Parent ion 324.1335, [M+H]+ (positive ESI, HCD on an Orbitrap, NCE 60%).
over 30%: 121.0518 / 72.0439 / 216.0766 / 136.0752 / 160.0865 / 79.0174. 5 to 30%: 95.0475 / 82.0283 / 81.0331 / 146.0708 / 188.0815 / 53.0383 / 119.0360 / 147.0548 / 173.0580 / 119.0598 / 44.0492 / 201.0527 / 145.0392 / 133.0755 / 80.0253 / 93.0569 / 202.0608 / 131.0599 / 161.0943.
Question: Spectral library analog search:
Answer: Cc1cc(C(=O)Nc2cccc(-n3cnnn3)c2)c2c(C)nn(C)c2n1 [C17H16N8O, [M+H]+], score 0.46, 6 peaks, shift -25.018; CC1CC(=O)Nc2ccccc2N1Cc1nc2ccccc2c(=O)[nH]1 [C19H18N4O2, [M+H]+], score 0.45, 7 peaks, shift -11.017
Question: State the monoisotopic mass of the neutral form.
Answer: 323.1270
Question: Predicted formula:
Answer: C18H17N3O3
Question: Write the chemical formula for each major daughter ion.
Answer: 216.0766 C11H10N3O2+, 188.0815 C10H10N3O+, 160.0865 C9H10N3+, 146.0708 C8H8N3+, 95.0475 C4H5N3+, 81.0331 C5H5O+, 79.0174 C5H3O+, 53.0383 C4H5+
Question: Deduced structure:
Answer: Cc1ccccc1OCc1ccc(-c2nc(C#N)c(N(C)C)o2)o1
